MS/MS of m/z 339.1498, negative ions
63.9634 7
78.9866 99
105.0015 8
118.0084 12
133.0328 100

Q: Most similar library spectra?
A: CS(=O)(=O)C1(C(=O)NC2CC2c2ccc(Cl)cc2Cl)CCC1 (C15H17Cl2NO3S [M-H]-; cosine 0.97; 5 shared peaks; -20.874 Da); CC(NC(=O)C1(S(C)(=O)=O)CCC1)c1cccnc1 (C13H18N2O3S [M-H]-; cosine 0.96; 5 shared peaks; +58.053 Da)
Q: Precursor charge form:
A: [M-H]-
Q: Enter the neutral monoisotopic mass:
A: 340.1569
Q: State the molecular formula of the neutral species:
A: C15H24N4O3S
Q: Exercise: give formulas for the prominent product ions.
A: 133.0328 C5H9O2S-; 105.0015 C3H5O2S-; 78.9866 CH3O2S-
Q: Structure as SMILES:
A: C1CCC1(C(=O)NC1CCCN(c2ccnn2C)C1)S(C)(=O)=O
Q: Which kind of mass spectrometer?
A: Bruker timsTOF Pro 2
Q: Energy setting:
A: 40 eV
Q: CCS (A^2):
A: 181.2
